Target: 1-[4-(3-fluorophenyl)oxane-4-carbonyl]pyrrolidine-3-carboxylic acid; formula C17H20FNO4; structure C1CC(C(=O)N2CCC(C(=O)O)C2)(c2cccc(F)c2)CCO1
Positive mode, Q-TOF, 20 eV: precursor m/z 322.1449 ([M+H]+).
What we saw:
179.0875 : 100 "C11H12FO+"
322.1454 : 38 "C17H21FNO4+"
161.0769 : 7 "C11H10F+"
116.0715 : 5 "C5H10NO2+"
149.0769 : 4 "C10H10F+"
135.0614 : 3 "C9H8F+"
109.0454 : 2 "C7H6F+"
CCS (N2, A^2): 166.3
